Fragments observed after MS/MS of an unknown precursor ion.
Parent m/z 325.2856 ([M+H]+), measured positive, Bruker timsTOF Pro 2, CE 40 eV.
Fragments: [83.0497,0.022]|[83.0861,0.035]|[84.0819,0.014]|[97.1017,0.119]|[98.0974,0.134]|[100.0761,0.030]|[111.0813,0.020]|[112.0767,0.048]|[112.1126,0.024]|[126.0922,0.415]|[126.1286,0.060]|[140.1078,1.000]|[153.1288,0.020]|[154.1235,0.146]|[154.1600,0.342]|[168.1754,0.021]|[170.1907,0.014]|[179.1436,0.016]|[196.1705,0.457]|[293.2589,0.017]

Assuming [M+H]+, what neutral mass results? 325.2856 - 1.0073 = 324.2783 Da.
Considering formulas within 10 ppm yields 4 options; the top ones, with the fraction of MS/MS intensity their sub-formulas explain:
C19H36N2O2 +2.0 ppm, 100%
C12H33FN8O +6.7 ppm, 1%
C14H34F2N6 -9.2 ppm, 0%
The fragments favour C19H36N2O2 (+2.0 ppm; RDBE 3).
The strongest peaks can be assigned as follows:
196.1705 C12H22NO+, loss of C7H15NO
154.1600 C10H20N+, loss of C9H17NO2
154.1235 C9H16NO+, loss of C10H21NO
140.1078 C8H14NO+, loss of C11H23NO
126.0922 C7H12NO+, loss of C12H25NO
98.0974 C6H12N+, loss of C13H25NO2
97.1017 C7H13+, loss of C12H24N2O2
Product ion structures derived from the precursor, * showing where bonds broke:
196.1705 *C(=O)N1CCC(CC(C)(C)C)C1(C)C
140.1078 *CC1CCN(C(*)=O)C1(C)C
126.0922 *NCCC1(COC)CC1
97.1017 *CC(*)CC(C)(C)C
These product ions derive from C1(CC(C)(C)C)CCN(C(=O)NCCC2(COC)CC2)C1(C)C, molecular formula C19H36N2O2.
